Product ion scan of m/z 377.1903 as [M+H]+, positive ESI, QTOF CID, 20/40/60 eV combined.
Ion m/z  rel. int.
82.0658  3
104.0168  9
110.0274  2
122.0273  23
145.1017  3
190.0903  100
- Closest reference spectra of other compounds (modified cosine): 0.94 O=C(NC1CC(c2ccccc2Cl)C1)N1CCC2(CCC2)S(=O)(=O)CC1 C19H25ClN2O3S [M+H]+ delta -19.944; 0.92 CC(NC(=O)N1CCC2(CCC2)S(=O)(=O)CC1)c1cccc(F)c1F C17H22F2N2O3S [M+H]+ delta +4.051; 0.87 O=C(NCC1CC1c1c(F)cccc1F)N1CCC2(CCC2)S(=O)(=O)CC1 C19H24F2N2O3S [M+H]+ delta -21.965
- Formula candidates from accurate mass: C20H28N2O3S (+2.6 ppm), C13H28F3N4O3P (-5.6 ppm), C13H29FN2O9 (-7.1 ppm); 75 CHNOPSFCl formulas within 10 ppm
- What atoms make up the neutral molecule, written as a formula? C20H28N2O3S
- Can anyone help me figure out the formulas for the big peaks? 190.0903 C8H16NO2S+; 122.0273 C3H8NO2S+; 104.0168 C3H6NOS+
- Annotated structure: O=C(NC1CCc2ccccc2CC1)N1CCC2(CCC2)S(=O)(=O)CC1
- Name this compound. 5,5-dioxo-N-{6,7,8,9-tetrahydro-5H-benzo[7]annulen-7-yl}-5lambda6-thia-8-azaspiro[3.6]decane-8-carboxamide
